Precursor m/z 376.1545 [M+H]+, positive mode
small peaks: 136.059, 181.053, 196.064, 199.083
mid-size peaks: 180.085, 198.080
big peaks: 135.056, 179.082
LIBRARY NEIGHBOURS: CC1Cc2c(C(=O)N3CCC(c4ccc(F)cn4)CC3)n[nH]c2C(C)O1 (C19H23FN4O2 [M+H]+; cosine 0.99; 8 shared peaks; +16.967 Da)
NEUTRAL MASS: 375.1462
CANDIDATE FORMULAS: C18H24F3NO2S (-2.0 ppm), C18H22ClN5O2 (+2.7 ppm), C13H27F2N3O3S2 (+2.8 ppm), C12H23F2N3O8 (+5.1 ppm), C9H21F3N9O2P (-9.5 ppm); 90 CHNOPSFCl formulas within 10 ppm
FORMULA: C18H22ClN5O2
FRAGMENTS: 198.080 C9H13ClN3+, 196.064 C9H11ClN3+, 181.053 C9H10ClN2+, 179.082 C9H11N2O2+, 135.056 C7H7N2O+
NAME: rac-5-chloro-2-{1-[(5R,7S)-5,7-dimethyl-1H,4H,5H,7H-pyrano[3,4-c]pyrazole-3-carbonyl]piperidin-4-yl}pyrimidine
SMILES: n1cc(Cl)cnc1C1CCN(C(=O)c2n[nH]c3c2CC(C)OC3C)CC1
INSTRUMENT: Bruker timsTOF Pro 2
COLLISION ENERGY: 40 eV
CCS: 193.6
